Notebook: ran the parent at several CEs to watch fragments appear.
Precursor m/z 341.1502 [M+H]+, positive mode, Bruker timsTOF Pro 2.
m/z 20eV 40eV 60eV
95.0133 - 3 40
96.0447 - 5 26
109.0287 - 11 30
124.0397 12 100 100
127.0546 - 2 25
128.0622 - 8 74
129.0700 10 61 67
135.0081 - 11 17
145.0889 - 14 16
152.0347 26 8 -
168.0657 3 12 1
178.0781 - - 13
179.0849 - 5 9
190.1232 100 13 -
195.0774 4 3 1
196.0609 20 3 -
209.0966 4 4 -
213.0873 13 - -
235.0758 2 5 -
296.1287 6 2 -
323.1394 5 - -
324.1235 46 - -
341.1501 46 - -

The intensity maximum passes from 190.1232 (C12H16NO+) at low energy to 124.0397 (C6H6NO2+) at high energy.
Q: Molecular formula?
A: C19H20N2O4
Q: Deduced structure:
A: c1(CC(N)=O)occc1C(=O)N1CCOC2(CCc3ccccc32)C1
